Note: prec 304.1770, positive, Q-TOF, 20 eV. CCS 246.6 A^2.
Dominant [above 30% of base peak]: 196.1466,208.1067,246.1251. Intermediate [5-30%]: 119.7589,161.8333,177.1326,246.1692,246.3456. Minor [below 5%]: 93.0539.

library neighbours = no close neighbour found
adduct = [M+H]+
neutral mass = 303.1695
formula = C15H21N5O2
fragments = 246.1692 C13H20N5+; 208.1067 C10H14N3O2+
smiles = CCn1cc(OC2CCCC2NC(=O)c2cn[nH]c2C)cn1
